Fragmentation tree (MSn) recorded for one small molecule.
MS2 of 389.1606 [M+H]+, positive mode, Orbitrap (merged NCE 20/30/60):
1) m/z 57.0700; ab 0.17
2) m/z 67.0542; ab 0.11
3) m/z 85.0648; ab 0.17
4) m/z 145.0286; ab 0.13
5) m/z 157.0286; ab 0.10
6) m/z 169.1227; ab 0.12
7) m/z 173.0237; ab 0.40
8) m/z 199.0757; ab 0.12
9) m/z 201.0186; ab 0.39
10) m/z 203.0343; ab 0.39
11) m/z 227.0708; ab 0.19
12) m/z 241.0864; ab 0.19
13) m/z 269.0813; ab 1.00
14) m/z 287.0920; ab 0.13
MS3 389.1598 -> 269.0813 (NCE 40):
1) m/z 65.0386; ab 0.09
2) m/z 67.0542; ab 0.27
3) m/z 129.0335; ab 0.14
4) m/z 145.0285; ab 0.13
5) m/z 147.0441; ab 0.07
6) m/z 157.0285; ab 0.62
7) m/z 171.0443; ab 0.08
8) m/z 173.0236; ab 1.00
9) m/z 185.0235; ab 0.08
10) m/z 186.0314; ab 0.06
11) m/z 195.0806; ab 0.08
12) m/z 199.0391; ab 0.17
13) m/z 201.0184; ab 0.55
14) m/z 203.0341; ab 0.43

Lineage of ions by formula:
C21H25O7+ -(C5H12O3)-> C16H13O4+
Chemical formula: C21H24O7
What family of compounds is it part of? Furanocoumarins
Which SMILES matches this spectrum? CC(C)CC(=O)OC(COc1c2occc2cc2ccc(=O)oc12)C(C)(C)O
What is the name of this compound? Heraclenol 2'-O-isovalerate
